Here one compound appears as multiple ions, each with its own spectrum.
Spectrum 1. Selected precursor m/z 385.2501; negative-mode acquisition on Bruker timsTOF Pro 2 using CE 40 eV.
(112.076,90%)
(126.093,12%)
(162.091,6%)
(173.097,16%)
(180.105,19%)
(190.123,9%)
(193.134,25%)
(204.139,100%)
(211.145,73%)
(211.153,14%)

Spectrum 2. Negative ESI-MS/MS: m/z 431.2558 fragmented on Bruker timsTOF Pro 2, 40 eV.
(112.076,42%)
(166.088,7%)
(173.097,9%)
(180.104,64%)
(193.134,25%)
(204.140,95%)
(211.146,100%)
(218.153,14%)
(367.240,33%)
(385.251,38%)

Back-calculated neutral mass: 386.2574 from 385.2501 as [M-H]-; 386.2576 from 431.2558 as [M+HCOO]-.
1. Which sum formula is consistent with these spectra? C23H34N2O3
2. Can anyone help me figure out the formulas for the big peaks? from the [M-H]- precursor, 211.145 C11H19N2O2-; 204.139 C13H18NO-; 193.134 C11H17N2O-; 180.105 C10H14NO2-; 112.076 C6H10NO-
3. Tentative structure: CC(C)C(CC(=O)N1CCC(O)(CNC(=O)C2(C)CCC2)C1)c1ccccc1
4. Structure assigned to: N-{[3-hydroxy-1-(4-methyl-3-phenylpentanoyl)pyrrolidin-3-yl]methyl}-1-methylcyclobutane-1-carboxamide
